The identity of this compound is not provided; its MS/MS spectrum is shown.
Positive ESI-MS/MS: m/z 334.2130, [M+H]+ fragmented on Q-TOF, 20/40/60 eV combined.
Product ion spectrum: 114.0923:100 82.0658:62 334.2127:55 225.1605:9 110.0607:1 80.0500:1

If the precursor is [M+H]+, then M = 334.2130 - 1.0073 = 333.2057 Da.
At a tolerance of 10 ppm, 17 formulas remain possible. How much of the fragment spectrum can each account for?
C11H27N9OS -0.6 ppm, 100%
C18H27N3O3 +1.4 ppm, 100%
C15H28FN3O4 -2.0 ppm, 100%
C16H32NO4P -3.5 ppm, 100%
C14H23N9O +9.5 ppm, 100%
Tie-break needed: C18H27N3O3 = C14H23N9O on fragment coverage. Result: C18H27N3O3 (+1.4 ppm, RDBE 7).
Sub-formulas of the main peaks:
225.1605 C12H21N2O2+, loss of C6H7NO
114.0923 C6H12NO+, loss of C12H16N2O2
82.0658 C5H8N+, loss of C13H20N2O3
The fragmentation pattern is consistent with COC1CC(C(=O)N2CCC(Oc3cc(C)ccn3)CC2)N(C)C1, formula C18H27N3O3.
